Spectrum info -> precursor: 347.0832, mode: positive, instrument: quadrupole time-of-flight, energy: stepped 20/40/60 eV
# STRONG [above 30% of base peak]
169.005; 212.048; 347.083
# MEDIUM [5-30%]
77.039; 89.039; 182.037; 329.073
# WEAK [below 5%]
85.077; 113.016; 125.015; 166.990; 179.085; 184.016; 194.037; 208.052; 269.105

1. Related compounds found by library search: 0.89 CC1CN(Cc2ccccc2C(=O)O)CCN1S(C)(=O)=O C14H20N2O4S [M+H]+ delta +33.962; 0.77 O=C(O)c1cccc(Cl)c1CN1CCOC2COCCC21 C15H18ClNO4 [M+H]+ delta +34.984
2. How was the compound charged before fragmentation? [M+H]+
3. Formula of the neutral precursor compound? C14H19ClN2O4S
4. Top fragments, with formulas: 329.073 C14H18ClN2O3S+; 269.105 C13H18ClN2O2+; 212.048 C10H11ClNO2+; 194.037 C10H9ClNO+; 182.037 C9H9ClNO+; 169.005 C8H6ClO2+; 89.039 C7H5+; 77.039 C6H5+
5. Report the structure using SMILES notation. CC1CN(Cc2c(Cl)cccc2C(=O)O)CCN1S(C)(=O)=O
